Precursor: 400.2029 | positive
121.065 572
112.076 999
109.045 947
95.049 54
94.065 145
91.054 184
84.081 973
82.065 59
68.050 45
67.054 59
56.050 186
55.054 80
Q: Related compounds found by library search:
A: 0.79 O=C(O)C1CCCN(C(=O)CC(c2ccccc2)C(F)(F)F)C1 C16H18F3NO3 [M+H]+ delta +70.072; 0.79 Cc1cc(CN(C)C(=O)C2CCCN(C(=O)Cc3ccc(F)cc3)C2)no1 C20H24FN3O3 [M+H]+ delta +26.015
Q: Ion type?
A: [M+H]+
Q: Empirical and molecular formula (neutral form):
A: C22H26FN3O3
Q: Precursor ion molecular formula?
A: C22H27FN3O3+
Q: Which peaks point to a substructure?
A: 109.045 = fluorobenzyl; 91.054 = benzyl/tropylium; 84.081 = tetrahydropyridinium (piperidine type)
Q: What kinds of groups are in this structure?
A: amide; methoxy; urea; benzene ring; piperidine; aryl fluoride
Q: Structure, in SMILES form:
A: COc1cccc(CNC(=O)N2CCC(C(=O)NCc3ccc(F)cc3)CC2)c1
Q: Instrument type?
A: Orbitrap ID-X
Q: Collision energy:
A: 60% (normalized)
